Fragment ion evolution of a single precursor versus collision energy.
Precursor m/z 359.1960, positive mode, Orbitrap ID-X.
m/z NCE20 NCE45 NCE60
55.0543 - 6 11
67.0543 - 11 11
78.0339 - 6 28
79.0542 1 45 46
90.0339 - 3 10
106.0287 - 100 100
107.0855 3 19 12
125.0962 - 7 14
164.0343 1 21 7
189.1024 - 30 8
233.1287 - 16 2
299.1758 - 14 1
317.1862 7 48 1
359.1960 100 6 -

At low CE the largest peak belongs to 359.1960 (C20H27N2O4+); by high CE, 106.0287 (C6H4NO+) is largest.
adduct: [M+H]+
fragments: 317.1862 C18H25N2O3+; 299.1758 C18H23N2O2+; 233.1287 C13H17N2O2+; 189.1024 C11H13N2O+; 164.0343 C8H6NO3+; 125.0962 C8H13O+; 107.0855 C8H11+; 106.0287 C6H4NO+
formula: C20H26N2O4
smiles: COC(=O)c1ccnc(C(=O)N2CC(C)(C)OC3(CC4CCC3C4)C2)c1
